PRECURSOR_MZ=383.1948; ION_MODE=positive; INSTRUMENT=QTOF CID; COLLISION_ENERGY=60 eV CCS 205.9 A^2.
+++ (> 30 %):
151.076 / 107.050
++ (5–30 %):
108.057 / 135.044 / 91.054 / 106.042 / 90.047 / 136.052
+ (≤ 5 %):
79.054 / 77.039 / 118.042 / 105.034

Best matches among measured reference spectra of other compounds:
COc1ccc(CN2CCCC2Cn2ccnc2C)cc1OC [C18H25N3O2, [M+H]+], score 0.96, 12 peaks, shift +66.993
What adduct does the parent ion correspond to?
[M+Na]+
What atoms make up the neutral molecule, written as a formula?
C20H28N2O4
Structure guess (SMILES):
COc1ccc(COC(=O)c2cc(C(C)C)n(C(C)(C)C)n2)cc1OC
